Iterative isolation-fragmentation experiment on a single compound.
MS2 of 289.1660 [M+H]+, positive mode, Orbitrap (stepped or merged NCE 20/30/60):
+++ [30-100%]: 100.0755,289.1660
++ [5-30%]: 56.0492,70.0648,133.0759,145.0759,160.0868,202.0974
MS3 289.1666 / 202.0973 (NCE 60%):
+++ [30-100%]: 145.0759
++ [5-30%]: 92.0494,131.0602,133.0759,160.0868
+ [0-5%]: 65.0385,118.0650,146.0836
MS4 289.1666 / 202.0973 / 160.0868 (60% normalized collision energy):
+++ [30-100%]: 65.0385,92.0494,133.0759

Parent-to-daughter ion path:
C15H21N4O2+, minus C4H9NO gives C11H12N3O+, minus C2H2O gives C9H10N3+
Question: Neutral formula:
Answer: C15H20N4O2
Question: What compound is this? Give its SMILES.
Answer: Cn1c(CNC(=O)CN2CCOCC2)nc2ccccc21
Question: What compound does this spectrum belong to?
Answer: N-[(1-methylbenzimidazol-2-yl)methyl]-2-morpholin-4-ylacetamide
